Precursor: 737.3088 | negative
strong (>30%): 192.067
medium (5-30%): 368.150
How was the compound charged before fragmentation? [2M-H]-. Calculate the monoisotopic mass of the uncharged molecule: 369.1576. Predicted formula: C21H23NO5. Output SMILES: c1cccc(C(CC)(CNC(=O)c2ccc3c(c2)OCCCO3)C(=O)O)c1. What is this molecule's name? 2-{[(3,4-dihydro-2H-1,5-benzodioxepin-7-yl)formamido]methyl}-2-phenylbutanoic acid. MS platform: Bruker timsTOF Pro 2. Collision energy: 40 eV. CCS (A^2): 263.2.
